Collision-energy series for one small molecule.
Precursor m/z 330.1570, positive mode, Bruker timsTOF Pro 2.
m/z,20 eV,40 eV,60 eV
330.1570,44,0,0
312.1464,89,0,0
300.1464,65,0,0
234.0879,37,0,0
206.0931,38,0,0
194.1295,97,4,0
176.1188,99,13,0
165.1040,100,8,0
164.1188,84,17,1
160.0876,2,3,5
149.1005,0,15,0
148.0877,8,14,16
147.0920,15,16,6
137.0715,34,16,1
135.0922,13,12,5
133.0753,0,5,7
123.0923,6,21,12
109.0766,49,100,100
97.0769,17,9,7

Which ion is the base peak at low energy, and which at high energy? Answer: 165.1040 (C9H13N2O+) and 109.0766 (C6H9N2+), respectively.
Adduct	[M+H]+
Fragments	312.1464 C16H18N5O2+, 300.1464 C15H18N5O2+, 234.0879 C11H12N3O3+, 206.0931 C10H12N3O2+, 194.1295 C10H16N3O+, 176.1188 C10H14N3+, 165.1040 C9H13N2O+, 164.1188 C9H14N3+
Formula	C16H19N5O3
Smiles	Cc1c(C2OCCC2NCc2nc(-c3ccco3)no2)cnn1C
